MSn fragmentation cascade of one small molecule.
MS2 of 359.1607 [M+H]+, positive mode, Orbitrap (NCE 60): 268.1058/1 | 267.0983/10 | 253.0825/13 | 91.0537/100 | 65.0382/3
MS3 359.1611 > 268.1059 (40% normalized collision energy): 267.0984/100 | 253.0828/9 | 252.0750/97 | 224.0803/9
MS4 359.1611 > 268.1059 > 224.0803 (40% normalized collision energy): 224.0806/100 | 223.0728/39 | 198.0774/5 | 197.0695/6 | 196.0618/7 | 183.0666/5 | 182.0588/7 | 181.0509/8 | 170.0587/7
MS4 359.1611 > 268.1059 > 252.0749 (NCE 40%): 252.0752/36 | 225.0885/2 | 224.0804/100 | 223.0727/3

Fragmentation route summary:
C20H19N6O+ -(C7H7)-> C13H12N6O+ -(C2H4O)-> C11H8N6+
C20H19N6O+ -(C7H7)-> C13H12N6O+ -(CH4)-> C12H8N6O+
{"formula": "C20H18N6O", "smiles": "COc1ccc(Nc2nc(NCc3ccccc3)c3nccnc3n2)cc1"}
